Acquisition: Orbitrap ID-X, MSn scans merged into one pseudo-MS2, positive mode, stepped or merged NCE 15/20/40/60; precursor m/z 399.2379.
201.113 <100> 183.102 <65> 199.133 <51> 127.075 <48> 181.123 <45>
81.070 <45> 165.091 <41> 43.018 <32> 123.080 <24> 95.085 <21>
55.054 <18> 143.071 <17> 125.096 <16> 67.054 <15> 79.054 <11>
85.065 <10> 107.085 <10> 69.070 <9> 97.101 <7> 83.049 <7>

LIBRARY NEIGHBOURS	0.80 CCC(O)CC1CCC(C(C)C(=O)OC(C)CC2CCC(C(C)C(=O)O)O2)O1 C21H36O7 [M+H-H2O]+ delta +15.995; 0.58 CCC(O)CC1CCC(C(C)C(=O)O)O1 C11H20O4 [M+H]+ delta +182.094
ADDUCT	[M+H]+
FORMULA	C21H34O7
PRECURSOR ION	C21H35O7+
CLASS	Dicarboxylic acids and derivatives
SMILES	C(C(CC)OC(=O)C(C)C1CCC(CC(C)=O)O1)C1CCC(C(C)C(=O)O)O1
